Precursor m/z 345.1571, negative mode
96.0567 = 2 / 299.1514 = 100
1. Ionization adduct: [M+HCOO]-
2. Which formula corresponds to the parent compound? C16H20N4O2
3. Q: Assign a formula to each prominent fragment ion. 299.1514 C16H19N4O2-
4. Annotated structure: CC(=O)c1cccc(NC(=O)CC(C)n2nc(C)nc2C)c1
5. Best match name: N-(3-acetylphenyl)-3-(3,5-dimethyl-1H-1,2,4-triazol-1-yl)butanamide
6. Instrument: Orbitrap ID-X
7. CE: NCE 15
